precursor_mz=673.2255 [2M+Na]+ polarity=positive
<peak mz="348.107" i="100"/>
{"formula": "C16H15N5O3", "instrument": "Bruker timsTOF Pro 2", "collision_energy": "40 eV", "ccs": "249.3"}
